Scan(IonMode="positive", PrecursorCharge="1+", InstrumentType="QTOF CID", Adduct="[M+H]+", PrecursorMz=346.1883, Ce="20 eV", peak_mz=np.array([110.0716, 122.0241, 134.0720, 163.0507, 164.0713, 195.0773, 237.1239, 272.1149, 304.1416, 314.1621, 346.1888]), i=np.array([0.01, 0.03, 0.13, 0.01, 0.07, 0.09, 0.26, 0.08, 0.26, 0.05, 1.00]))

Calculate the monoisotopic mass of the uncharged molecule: 345.1801. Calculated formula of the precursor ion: C17H24N5O3+. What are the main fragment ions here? 314.1621 C16H20N5O2+; 304.1416 C14H18N5O3+; 272.1149 C13H14N5O2+; 237.1239 C12H17N2O3+; 195.0773 C9H11N2O3+; 164.0713 C9H10NO2+; 134.0720 C7H8N3+. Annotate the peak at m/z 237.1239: C12H17N2O3+. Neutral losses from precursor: CH4O (methanol) to 314.1621; C3H6 (propene) to 304.1416. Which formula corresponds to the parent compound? C17H23N5O3. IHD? 9. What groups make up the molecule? amide, methoxy, pyridine, pyrrolidine. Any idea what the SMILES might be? COC1CC(c2nc(C)n[nH]2)N(C(=O)c2ccnc(OC(C)C)c2)C1.
